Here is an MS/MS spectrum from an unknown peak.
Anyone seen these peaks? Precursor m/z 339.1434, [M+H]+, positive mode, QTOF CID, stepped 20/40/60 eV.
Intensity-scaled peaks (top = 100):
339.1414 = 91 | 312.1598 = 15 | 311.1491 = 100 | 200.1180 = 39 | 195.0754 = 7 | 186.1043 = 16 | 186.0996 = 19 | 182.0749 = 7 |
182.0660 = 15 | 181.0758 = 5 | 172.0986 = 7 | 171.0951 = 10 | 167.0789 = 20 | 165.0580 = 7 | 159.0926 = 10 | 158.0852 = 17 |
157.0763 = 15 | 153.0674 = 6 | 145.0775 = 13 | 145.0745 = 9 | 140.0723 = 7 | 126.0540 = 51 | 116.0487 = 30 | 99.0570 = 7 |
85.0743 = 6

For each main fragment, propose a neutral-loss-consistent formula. 311.1491 C15H18F3N4+, 200.1180 C12H14N3+, 182.0660 C6H9F3N2O+, 167.0789 C6H10F3N2+, 158.0852 C7H11FN2O+, 157.0763 C10H9N2+, 145.0775 C6H10FN2O+, 126.0540 C4H7F3N+. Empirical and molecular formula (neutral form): C16H17F3N4O. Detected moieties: lactam; tertiary amine; benzene ring; piperazine; pyrimidine; trifluoromethyl. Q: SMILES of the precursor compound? Cc1nc(CN2CCN(CC(F)(F)F)C(=O)C2)nc2ccccc12. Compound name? 4-[(4-methylquinazolin-2-yl)methyl]-1-(2,2,2-trifluoroethyl)piperazin-2-one.
